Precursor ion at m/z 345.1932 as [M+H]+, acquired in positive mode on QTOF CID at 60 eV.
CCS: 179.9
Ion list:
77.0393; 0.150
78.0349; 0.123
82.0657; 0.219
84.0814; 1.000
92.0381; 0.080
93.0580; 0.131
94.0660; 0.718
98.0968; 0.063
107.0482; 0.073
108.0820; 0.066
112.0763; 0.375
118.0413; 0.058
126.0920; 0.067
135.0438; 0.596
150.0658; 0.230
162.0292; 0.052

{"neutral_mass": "344.1848", "precursor_ion": "C18H25N4O3+", "fragments": "112.0763 C6H10NO+; 94.0660 C6H8N+; 84.0814 C5H10N+", "diagnostic_ions": "84.0814 = tetrahydropyridinium (piperidine type)", "formula": "C18H24N4O3", "groups": "amide; methoxy; pyridine; piperidine", "smiles": "COc1ncccc1-c1noc(C2CCN(C(=O)C(C)(C)C)CC2)n1"}
